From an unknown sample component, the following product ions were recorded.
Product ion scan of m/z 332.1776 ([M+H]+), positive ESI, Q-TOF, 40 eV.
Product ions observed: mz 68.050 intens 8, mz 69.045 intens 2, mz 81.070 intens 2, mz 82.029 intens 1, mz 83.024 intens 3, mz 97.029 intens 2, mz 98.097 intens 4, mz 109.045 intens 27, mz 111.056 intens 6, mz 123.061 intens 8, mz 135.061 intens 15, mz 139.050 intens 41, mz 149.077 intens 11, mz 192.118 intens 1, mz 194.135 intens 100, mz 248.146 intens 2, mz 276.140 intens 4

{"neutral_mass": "331.1696", "fragments": "194.135 C12H17FN+; 139.050 C6H7N2O2+; 109.045 C7H6F+", "diagnostic_ions": "109.045 = fluorobenzyl", "formula": "C18H22FN3O2", "groups": "amide; benzene ring; aryl fluoride", "smiles": "Cc1noc(CCC(=O)N2CCCC(c3ccc(F)cc3)CC2)n1", "name": "1-[4-(4-fluorophenyl)azepan-1-yl]-3-(3-methyl-1,2,4-oxadiazol-5-yl)propan-1-one"}
